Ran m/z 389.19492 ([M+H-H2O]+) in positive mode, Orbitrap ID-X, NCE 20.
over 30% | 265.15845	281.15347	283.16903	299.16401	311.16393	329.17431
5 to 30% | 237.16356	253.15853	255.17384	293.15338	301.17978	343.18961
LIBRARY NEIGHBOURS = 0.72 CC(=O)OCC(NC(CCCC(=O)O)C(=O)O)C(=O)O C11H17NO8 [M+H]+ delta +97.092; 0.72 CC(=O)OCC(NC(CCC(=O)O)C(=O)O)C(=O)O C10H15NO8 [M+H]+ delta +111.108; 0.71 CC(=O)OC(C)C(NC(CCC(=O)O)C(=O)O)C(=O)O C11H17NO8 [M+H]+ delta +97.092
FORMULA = C22H30O7
CLASS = Lipids and lipid-like molecules > Prenol lipids
NP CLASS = Terpenoids > Diterpenoids > Kaurane and Phyllocladane diterpenoids
GROUPS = ester; ketone; alcohol
NAME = Lasiokaurin
SMILES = C=C1C(=O)C23C(O)C1CCC2C12COC3(O)C(O)C1C(C)(C)CCC2OC(C)=O
MAIN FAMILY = Lamiaceae
